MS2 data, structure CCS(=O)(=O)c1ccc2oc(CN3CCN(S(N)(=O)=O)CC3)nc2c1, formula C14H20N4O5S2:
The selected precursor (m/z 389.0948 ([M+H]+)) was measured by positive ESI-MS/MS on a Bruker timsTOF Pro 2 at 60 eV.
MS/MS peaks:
(68.0489 3) "C4H6N+"
(70.0652 27) "C4H8N+"
(82.0519 2) "C4H6N2+"
(83.0599 9) "C4H7N2+"
(84.0681 14) "C4H8N2+"
(85.0757 8) "C4H9N2+"
(97.0763 33) "C5H9N2+"
(99.0920 100) "C5H11N2+"
(119.0372 3)
(131.0367 4)
(145.0531 4)
(149.0380 13) "C4H9N2O2S+"
(172.0639 9)
(178.0651 33)
(212.0368 2) "C9H10NO3S+"
(224.0389 3) "C10H10NO3S+"
